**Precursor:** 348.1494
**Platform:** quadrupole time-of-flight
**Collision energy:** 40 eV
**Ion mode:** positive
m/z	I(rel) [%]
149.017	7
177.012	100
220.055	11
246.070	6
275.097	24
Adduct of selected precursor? [M+H]+. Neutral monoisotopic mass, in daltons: 347.1416. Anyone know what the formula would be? C16H21N5O2S. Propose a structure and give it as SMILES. Cc1nsc2ncc(C(=O)N3CCN(CC(=O)N(C)C)CC3)cc12.
